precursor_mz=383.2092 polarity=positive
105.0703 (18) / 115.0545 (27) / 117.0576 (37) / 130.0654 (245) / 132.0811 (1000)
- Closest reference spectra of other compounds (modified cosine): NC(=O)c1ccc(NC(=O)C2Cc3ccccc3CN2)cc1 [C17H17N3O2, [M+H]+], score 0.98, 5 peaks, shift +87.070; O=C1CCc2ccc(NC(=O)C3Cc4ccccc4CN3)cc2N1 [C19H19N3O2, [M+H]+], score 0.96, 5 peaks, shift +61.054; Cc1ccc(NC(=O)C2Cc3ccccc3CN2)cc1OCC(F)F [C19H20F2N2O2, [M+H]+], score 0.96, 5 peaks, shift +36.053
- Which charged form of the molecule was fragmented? [M+H]+
- Neutral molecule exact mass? 382.2005
- Formula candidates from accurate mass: C11H27FN10O2S (-1.0 ppm), C18H35FO3S2 (+2.0 ppm), C21H26N4O3 (+3.7 ppm), C16H32F2N4S2 (-4.5 ppm); 60 CHNOPSFCl formulas within 10 ppm
- Candidate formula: C21H26N4O3
- Fragment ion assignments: 132.0811 C9H10N+, 130.0654 C9H8N+, 117.0576 C8H7N+
- Precursor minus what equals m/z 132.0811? C12H17N3O3
- Which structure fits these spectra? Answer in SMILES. CC(=O)N1Cc2ccccc2CC1C(=O)N1CCN(Cc2cc(C)no2)CC1
- Which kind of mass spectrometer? Bruker timsTOF Pro 2
- Energy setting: 60 eV
